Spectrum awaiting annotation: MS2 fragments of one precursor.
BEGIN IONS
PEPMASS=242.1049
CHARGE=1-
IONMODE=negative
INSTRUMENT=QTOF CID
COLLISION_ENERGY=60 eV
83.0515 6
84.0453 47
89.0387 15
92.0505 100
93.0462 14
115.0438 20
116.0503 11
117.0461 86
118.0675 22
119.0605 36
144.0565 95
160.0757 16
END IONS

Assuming [M-H]-, what neutral mass results? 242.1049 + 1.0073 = 243.1122 Da.
Considering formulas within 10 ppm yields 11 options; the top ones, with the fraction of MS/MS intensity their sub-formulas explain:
C12H13N5O +0.7 ppm, 100%
C9H14FN5O2 -4.0 ppm, 80%
C10H18N3O2P -6.1 ppm, 80%
C6H15F2N5O3 -8.7 ppm, 56%
Top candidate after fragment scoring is C12H13N5O at +0.7 ppm with RDBE 9.
Sub-formulas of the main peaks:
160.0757 C10H10NO-, loss of C2H2N4
144.0565 C8H6N3-, loss of C4H6N2O
118.0675 C8H8N-, loss of C4H4N4O
115.0438 C8H5N-, loss of C4H7N4O
92.0505 C6H6N-, loss of C6H6N4O
89.0387 C7H5-, loss of C5H7N5O
84.0453 C4H6NO-, loss of C8H6N4
Which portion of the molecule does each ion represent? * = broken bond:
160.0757 *c1ccc(NC(=O)C2CC2)cc1
92.0505 *Nc1ccc(*)cc1
89.0387 *Cc1ccc(*)cc1
84.0453 *NC(=O)C1CC1
Best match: O=C(Nc1ccc(Cc2nnn[nH]2)cc1)C1CC1 [C12H13N5O]
